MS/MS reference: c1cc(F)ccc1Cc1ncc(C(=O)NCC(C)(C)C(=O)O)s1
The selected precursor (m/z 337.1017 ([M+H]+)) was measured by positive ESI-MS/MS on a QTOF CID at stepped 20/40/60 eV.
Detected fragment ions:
strong (>30%): 98.007 337.102 [C16H18FN2O3S+]
medium (5-30%): 109.046 [C7H6F+] 124.994 153.013 193.036 [C10H8FNS+] 194.044 [C10H9FNS+] 249.050 [C12H10FN2OS+]
CCS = 183.8
